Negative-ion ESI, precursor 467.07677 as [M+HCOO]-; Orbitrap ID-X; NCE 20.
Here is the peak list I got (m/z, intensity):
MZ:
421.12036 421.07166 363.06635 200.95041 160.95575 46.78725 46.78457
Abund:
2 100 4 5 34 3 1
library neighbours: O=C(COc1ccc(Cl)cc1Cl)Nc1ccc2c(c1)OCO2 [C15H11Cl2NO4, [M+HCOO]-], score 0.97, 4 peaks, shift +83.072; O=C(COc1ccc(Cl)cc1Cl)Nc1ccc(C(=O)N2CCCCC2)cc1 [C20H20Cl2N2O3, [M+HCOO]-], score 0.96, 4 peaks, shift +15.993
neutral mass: 422.0800
candidate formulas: C14H21ClF2O10 (-1.3 ppm), C14H12ClF5N8 (-1.9 ppm), C13H25Cl2N2O7P (+2.2 ppm), C20H20Cl2N2O4 (-3.4 ppm), C17H23ClO8S (-3.9 ppm); 140 CHNOPSFCl formulas within 5 ppm
formula: C20H20Cl2N2O4
smiles: CN1C(=O)C(C)(C)COc2cc(NC(=O)COc3ccc(Cl)cc3Cl)ccc21
